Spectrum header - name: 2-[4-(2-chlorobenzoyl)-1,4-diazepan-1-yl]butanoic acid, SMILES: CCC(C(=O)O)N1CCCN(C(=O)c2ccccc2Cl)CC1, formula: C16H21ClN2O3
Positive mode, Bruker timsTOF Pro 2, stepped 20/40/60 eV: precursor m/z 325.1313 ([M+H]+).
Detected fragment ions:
small peaks: 222.0691, 75.0235, 141.1393. mid-size peaks: 196.0536, 208.0534. big peaks: 138.9959, 325.1315, 279.1267, 111.0004.
Ion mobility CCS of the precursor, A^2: 168.8
